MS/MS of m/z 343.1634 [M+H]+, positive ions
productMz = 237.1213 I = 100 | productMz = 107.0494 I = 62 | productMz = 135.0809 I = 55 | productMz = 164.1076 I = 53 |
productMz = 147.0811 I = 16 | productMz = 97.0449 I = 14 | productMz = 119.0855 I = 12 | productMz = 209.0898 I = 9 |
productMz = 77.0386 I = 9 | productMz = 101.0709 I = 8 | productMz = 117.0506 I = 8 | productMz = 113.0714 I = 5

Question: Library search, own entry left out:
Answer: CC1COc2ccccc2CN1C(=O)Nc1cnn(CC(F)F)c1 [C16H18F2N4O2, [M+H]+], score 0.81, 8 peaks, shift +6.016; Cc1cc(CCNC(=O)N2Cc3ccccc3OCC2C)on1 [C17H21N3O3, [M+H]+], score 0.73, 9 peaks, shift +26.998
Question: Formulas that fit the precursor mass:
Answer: C20H23FN2S (-1.4 ppm), C17H21F3N2O2 (+1.8 ppm), C9H20F2N8O4 (-4.2 ppm), C10H18F4N8O (+6.3 ppm), C13H17F3N8 (+9.6 ppm); 55 CHNOPSFCl formulas within 10 ppm
Question: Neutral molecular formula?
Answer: C17H21F3N2O2
Question: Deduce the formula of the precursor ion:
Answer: C17H22F3N2O2+
Question: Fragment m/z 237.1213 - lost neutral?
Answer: C7H6O
Question: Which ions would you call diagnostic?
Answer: 77.0386 = phenyl
Question: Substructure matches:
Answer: urea; benzene ring; trifluoromethyl
Question: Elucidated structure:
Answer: O=C(NCC1(C(F)(F)F)CCC1)N1Cc2ccccc2OCC1C
Question: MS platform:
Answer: Bruker timsTOF Pro 2
Question: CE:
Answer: 40 eV
Question: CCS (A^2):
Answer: 170.4
